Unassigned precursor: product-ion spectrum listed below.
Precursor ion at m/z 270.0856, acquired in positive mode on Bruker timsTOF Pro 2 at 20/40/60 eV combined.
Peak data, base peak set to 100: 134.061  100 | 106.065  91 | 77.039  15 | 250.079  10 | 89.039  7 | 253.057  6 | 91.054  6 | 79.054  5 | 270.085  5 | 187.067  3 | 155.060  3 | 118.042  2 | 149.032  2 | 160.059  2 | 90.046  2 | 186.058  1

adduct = [M+H]+
precursor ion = C12H11F3N3O+
formula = C12H10F3N3O
groups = amide, benzene ring, pyrazole, trifluoromethyl
smiles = NC(=O)c1ccc(Cn2ccc(C(F)(F)F)n2)cc1
name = 4-{[3-(trifluoromethyl)-1H-pyrazol-1-yl]methyl}benzamide
